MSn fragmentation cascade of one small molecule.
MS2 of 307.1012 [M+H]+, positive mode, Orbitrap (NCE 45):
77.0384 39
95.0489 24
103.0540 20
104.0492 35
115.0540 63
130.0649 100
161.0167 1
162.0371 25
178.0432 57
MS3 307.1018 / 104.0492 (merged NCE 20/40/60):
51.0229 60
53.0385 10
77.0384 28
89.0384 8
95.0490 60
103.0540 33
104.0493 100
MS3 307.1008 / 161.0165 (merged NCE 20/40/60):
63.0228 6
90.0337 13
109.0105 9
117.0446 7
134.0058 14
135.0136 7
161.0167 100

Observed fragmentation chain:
C17H15N4S+, minus C9H10N2 gives C8H5N2S+
{"formula": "C17H14N4S", "smiles": "C1=C(c2ccccc2)Sc2nnc(-c3ccccc3)n2NC1"}
